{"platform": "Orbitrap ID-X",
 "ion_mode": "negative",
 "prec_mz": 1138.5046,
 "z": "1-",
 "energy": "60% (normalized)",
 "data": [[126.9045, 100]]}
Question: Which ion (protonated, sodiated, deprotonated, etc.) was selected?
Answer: [M-H]-
Question: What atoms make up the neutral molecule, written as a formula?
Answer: C20H14I6N2O6
Question: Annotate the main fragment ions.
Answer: 126.9045 I-
Question: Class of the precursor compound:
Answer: Benzene and substituted derivatives / Benzoic acids and derivatives
Question: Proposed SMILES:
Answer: c1(C(=O)O)c(I)cc(I)c(NC(=O)CCCCC(=O)Nc2c(I)cc(I)c(C(=O)O)c2I)c1I
Question: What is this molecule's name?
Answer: Iodipamide
